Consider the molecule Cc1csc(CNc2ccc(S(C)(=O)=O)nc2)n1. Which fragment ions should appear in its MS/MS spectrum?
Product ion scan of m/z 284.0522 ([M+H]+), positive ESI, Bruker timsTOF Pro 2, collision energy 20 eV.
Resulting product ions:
95.061 5 C5H7N2+
100.022 10 C4H6NS+
110.096 3
112.022 100 C5H6NS+
114.018 5
185.038 15 C7H9N2O2S+
197.038 2
250.064 2
284.052 56 C11H14N3O2S2+
Collision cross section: 165.6
